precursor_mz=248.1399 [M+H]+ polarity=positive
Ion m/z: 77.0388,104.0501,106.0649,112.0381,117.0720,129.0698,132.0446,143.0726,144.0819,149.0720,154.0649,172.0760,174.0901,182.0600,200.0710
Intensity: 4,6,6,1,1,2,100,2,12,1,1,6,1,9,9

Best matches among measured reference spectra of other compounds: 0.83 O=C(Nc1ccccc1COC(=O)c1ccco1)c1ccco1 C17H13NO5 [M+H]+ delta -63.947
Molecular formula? C13H17N3O2
SMILES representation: CNCc1cccc(NC(=O)C2(C(N)=O)CC2)c1
Compound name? N'1-{3-[(methylamino)methyl]phenyl}cyclopropane-1,1-dicarboxamide
Which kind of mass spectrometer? Bruker timsTOF Pro 2
Energy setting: 40 eV
Collision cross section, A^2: 154.5
